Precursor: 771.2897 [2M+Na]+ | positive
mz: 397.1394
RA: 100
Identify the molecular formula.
C20H18N6O2
Formula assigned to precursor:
C40H36N12NaO4+
Note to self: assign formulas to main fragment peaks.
397.1394 C20H18N6NaO2+
Instrument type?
Bruker timsTOF Pro 2
Energy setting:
40 eV
CCS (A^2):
259.4
